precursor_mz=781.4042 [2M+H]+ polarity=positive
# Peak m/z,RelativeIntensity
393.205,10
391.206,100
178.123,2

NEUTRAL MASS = 390.1977
FORMULA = C21H30N2O3S
SMILES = CC(C(=O)N1CC2CC3CC(C2)CC1C3)c1ccc(S(=O)(=O)N(C)C)cc1
INSTRUMENT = Bruker timsTOF Pro 2
COLLISION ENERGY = stepped 20/40/60 eV
CCS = 275.6
